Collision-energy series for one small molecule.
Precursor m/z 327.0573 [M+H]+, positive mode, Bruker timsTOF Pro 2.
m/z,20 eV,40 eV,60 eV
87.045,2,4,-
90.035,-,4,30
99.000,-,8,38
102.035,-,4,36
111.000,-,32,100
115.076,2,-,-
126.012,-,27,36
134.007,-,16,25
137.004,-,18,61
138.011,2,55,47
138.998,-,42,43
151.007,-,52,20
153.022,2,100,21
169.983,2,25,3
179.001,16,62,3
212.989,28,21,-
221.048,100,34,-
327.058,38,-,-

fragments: 212.989 C8H6ClN2OS+, 179.001 C8H4ClN2O+, 153.022 C7H6ClN2+, 151.007 C7H4ClN2+, 111.000 C4H3N2S+
formula: C14H15ClN2O3S
smiles: CCOC(=O)C(CC)Sc1nnc(-c2ccccc2Cl)o1
